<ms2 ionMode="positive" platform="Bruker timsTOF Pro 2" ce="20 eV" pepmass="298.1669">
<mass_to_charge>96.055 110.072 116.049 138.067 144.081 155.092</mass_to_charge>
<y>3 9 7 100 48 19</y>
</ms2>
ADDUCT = [M+H]+
NEUTRAL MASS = 297.1590
CANDIDATE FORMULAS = C13H20FN5O2 (-1.6 ppm), C16H19N5O (+2.2 ppm), C15H23NO5 (+6.7 ppm); 19 CHNOPSFCl formulas within 10 ppm
FORMULA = C16H19N5O
FRAGMENTS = 155.092 C6H11N4O+; 144.081 C10H10N+; 138.067 C6H8N3O+; 110.072 C5H8N3+
SMILES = Cn1ncc(CCC(=O)NC(C)(C)c2cccc(C#N)c2)n1
